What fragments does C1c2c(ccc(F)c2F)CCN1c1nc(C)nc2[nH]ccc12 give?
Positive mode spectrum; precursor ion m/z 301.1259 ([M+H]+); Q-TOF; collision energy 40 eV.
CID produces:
161.0826 (1.000) 301.1269 (0.474) 132.0563 (0.071) 120.0562 (0.070) 153.0516 (0.064) 260.1001 (0.049) 133.0482 (0.047) 93.0449 (0.039)
